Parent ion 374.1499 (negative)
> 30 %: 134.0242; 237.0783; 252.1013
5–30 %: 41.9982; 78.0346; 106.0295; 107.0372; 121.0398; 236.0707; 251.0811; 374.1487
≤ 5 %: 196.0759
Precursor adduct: [M-H]-. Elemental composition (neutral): C22H21N3O3. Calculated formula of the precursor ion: C22H20N3O3-. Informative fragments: 41.9982 = cyanate. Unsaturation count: 14. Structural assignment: COc1ccc(NC(=O)C(Cc2ccccc2)NC(=O)c2cccnc2)cc1. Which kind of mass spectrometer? Orbitrap ID-X, MSn scans merged into one pseudo-MS2. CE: merged NCE 20/30/40/60.
